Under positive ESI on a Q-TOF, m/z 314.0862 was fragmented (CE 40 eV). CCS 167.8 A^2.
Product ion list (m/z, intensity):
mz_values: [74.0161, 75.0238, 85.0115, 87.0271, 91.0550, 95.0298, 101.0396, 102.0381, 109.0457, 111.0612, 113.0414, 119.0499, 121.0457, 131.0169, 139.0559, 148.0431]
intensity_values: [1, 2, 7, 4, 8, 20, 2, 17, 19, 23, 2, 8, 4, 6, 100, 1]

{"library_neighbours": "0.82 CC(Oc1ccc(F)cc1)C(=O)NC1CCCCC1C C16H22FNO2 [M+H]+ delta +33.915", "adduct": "[M+H]+", "formula": "C14H16FNO4S", "fragments": "139.0559 C8H8FO+; 111.0612 C7H8F+; 95.0298 C6H4F+", "smiles": "CC(Oc1cccc(F)c1)C(=O)NC1(C(=O)O)CCSC1"}
